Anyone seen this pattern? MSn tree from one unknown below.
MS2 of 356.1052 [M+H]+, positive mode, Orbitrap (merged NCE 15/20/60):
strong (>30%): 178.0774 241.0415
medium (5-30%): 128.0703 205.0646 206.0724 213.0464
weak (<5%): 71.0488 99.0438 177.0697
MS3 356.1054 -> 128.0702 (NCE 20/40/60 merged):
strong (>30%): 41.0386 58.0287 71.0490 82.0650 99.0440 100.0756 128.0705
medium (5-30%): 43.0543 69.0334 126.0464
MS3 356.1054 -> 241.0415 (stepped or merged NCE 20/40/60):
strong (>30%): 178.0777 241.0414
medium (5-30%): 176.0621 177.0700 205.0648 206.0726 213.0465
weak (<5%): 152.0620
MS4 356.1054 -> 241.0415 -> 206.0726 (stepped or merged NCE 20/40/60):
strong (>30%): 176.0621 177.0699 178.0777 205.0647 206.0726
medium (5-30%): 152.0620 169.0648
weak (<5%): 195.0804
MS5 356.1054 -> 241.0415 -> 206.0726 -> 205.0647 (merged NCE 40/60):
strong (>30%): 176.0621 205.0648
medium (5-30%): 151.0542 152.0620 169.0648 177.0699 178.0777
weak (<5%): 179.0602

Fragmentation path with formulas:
C20H19ClNO3+ -(C14H9ClO)-> C6H10NO2+
C20H19ClNO3+ -(C5H9NO2)-> C15H10ClO+ -(Cl)-> C15H10O+ -(H)-> C15H9O+
formula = C20H18ClNO3
smiles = O=C(NCc1oc2ccc(Cl)cc2c1-c1ccccc1)C1CCOC1
name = N-[(5-chloro-3-phenyl-1-benzofuran-2-yl)methyl]oxolane-3-carboxamide
